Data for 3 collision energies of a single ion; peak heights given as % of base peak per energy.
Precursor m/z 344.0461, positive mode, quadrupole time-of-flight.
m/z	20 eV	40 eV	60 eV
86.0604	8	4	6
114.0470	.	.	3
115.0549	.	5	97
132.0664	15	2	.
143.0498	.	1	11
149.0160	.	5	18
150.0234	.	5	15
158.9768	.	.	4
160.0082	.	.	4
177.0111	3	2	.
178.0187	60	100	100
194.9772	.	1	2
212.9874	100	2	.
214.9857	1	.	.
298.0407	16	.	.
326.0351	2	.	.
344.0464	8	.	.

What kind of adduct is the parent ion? [M+H]+. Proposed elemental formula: C15H15Cl2NO4. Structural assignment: O=C(O)C1COCCN1C(=O)C1CC1c1cccc(Cl)c1Cl. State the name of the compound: 4-[2-(2,3-dichlorophenyl)cyclopropanecarbonyl]morpholine-3-carboxylic acid.
